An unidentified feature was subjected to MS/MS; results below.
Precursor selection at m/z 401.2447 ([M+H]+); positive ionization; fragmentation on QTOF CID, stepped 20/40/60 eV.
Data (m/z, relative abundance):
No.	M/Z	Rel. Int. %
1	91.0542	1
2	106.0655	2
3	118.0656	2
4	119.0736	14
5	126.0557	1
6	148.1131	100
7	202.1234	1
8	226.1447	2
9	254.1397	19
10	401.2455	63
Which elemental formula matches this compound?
C23H32N2O4
Elucidated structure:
CCCc1ccc(N2CC(C(=O)N3CCOCC4(CCOCC4)C3)CC2=O)cc1
